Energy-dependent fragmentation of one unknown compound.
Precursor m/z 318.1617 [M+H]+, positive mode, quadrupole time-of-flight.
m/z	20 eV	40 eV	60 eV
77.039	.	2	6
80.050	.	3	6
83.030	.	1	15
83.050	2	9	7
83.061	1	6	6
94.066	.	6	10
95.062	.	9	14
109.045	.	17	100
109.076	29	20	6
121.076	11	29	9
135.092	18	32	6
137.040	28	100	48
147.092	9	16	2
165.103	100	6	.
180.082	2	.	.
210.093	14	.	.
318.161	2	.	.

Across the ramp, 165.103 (C9H13N2O+) is the base peak at the low end and 109.045 (C7H6F+) at the high end.
Formula	C17H20FN3O2
Smiles	Cc1ccc(C(=O)NC2CCOC(c3cnn(C)c3)C2)cc1F
